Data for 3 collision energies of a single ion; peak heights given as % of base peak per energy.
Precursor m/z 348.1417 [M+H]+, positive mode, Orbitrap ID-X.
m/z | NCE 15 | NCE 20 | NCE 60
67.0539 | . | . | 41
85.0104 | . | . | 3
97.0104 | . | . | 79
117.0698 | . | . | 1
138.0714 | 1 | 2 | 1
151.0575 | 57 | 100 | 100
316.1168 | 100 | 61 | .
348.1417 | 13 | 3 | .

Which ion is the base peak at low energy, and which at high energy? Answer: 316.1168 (C18H19FNOS+) and 151.0575 (C9H11S+), respectively.
- Peak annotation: 316.1168 C18H19FNOS+; 151.0575 C9H11S+; 97.0104 C5H5S+; 67.0539 C5H7+
- What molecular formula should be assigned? C19H22FNO2S
- 2D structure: COC(CNC(=O)C1(c2cccs2)CCCC1)c1cccc(F)c1
